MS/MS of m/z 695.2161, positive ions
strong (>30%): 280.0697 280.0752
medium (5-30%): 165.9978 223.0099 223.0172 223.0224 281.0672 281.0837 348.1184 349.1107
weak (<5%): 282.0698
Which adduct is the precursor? [2M+H]+
Formula: C15H17N5O3S
Propose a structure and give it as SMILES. s1c(C(=O)NCCCn2ccnc2)cc2c(=O)n(C)c(=O)n(C)c12
Instrument: Bruker timsTOF Pro 2
CE: 60 eV
Collision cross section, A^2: 238.8
